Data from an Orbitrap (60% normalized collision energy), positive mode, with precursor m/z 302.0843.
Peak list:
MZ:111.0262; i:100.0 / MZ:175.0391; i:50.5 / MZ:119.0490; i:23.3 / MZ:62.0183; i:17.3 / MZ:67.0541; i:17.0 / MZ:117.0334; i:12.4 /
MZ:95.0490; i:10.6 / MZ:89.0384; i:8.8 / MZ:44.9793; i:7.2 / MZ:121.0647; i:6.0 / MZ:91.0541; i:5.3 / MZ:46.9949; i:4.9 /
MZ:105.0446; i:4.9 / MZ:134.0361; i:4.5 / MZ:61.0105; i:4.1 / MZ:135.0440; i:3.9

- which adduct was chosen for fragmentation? [M+H]+
- What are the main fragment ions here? 175.0391 C10H7O3+, 119.0490 C8H7O+, 117.0334 C8H5O+, 111.0262 C6H7S+, 89.0384 C7H5+
- Determine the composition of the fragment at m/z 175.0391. C10H7O3+
- Name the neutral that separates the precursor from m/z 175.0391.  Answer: C6H9NS
- Which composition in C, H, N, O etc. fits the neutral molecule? C16H15NO3S
- Double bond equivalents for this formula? 10
- Resolved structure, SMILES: COc1cccc2cc(C(=O)NCCc3ccsc3)oc12
